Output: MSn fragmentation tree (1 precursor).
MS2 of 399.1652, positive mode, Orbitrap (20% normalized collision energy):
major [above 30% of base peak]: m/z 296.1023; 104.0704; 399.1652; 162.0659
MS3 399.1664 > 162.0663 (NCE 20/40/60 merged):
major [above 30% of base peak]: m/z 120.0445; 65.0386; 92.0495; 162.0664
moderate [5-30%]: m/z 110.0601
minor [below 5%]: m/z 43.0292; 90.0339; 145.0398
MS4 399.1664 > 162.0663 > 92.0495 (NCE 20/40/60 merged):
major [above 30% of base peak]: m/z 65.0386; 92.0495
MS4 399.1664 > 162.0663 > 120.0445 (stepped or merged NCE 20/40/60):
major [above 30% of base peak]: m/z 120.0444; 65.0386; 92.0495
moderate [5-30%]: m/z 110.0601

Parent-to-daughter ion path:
C20H23N4O5+ -(C12H15NO4)-> C8H8N3O+ -(CH2N2)-> C7H6NO+
Q: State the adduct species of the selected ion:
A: [M+H]+
Q: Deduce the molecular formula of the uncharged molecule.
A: C20H22N4O5
Q: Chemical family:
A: Phenylpropanoids and polyketides / Depsides and depsidones
Q: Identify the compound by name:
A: Camostat Mesilate
Q: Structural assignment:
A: CN(C)C(=O)COC(=O)Cc1ccc(OC(=O)c2ccc(N=C(N)N)cc2)cc1
